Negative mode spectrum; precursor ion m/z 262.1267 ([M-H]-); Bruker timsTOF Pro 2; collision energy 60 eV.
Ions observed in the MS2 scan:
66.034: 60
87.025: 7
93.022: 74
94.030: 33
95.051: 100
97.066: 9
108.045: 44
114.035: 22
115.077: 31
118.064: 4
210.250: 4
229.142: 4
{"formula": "C12H19F2NO3", "groups": "carboxylic acid; amide", "name": "2-{[(2,2-difluoro-1-methylcyclopropyl)formamido]methyl}-4-methylpentanoic acid", "smiles": "CC(C)CC(CNC(=O)C1(C)CC1(F)F)C(=O)O"}
